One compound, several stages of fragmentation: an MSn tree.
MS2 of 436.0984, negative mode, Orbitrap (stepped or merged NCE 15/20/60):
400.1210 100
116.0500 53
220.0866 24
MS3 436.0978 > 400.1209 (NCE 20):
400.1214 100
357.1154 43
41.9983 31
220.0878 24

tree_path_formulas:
C22H16ClFN5O2- -(ClH)-> C22H15FN5O2-
What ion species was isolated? [M+Cl]-. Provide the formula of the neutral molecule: C22H16FN5O2. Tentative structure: n1(-c2ccccc2)cc(C(=O)Nc2ccc(F)c(C(N)=O)c2)c(-c2ccncc2)n1.
